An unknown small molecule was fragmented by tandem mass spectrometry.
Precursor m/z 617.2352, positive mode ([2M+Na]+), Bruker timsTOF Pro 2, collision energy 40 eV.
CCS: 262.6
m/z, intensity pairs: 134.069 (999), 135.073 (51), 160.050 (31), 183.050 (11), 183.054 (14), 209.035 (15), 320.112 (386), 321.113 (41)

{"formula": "C15H15N5O2", "smiles": "C(=O)(NCc1nccn1C)Nc1cc(-c2ccccc2)on1"}
